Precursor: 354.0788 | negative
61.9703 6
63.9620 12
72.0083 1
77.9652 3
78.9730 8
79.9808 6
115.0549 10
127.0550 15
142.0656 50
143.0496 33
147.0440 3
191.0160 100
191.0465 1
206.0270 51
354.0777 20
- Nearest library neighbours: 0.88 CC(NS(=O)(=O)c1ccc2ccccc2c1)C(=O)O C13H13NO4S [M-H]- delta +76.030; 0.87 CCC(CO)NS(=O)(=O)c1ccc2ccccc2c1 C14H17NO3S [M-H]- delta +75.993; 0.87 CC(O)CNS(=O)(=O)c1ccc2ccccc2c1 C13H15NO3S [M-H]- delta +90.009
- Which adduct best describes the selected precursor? [M-H]-
- What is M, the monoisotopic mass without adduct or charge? 355.0878
- Candidate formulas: C17H19F2NOS2 (-4.3 ppm), C22H14ClN3 (-4.4 ppm), C19H17NO4S (-4.9 ppm); 54 CHNOPSFCl formulas within 5 ppm
- Formula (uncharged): C19H17NO4S
- What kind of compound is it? Amino acids, peptides, and analogues
- SMILES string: O=C(O)C(Cc1ccccc1)NS(=O)(=O)c1ccc2ccccc2c1
- Instrument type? Orbitrap ID-X, MSn scans merged into one pseudo-MS2
- Which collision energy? NCE 20/30/40/60 merged
